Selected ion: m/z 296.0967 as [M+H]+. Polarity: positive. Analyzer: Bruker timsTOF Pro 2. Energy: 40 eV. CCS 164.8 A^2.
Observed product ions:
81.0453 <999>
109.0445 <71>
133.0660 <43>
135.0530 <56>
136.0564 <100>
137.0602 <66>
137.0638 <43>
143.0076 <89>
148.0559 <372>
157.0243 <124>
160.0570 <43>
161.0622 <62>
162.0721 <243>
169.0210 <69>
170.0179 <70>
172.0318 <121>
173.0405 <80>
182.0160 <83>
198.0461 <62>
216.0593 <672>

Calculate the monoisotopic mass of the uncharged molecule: 295.0888
Fragment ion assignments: 216.0593 C10H12ClFNO+, 172.0318 C8H8ClFN+, 162.0721 C10H9FN+, 148.0559 C9H7FN+, 81.0453 C4H5N2+
Note: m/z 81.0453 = C4H5N2+
How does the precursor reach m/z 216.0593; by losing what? C4H4N2
Any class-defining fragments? 109.0445 = fluorobenzyl
Formula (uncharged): C14H15ClFN3O
What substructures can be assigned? tertiary amine; benzene ring; morpholine; imidazole; aryl fluoride; aryl chloride
Propose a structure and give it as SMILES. Fc1ccc(C2CN(Cc3c[nH]cn3)CCO2)c(Cl)c1
Name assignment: 2-(2-chloro-4-fluorophenyl)-4-[(1H-imidazol-4-yl)methyl]morpholine
